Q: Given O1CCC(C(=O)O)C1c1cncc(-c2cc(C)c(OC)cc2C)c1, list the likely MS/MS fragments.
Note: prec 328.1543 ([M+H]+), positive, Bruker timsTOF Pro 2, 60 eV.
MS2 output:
Peak	m/z (Th)	abundance
1	284.1288	999
2	238.1233	131
3	212.1069	139
4	199.0996	177
5	198.0922	278
6	196.1130	107
7	183.1049	119
8	170.0971	148
Collision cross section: 184.4
